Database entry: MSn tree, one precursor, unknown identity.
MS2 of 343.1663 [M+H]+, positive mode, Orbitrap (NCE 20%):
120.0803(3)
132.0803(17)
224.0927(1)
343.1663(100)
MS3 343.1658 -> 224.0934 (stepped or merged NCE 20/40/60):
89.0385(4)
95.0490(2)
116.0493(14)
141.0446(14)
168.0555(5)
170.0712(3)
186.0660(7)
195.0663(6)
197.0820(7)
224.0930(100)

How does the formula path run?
C20H19N6+ -(C8H9N)-> C12H10N5+
Based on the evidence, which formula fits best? C20H18N6. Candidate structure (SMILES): c1ccc(-n2ncc3c(N4CCC(c5ccccn5)C4)ncnc32)cc1.
